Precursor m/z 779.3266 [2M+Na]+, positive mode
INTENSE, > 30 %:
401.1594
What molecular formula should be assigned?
C21H22N4O3
MS2 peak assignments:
401.1594 C21H22N4NaO3+
MS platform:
Bruker timsTOF Pro 2
CE:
60 eV
CCS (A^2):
262.4
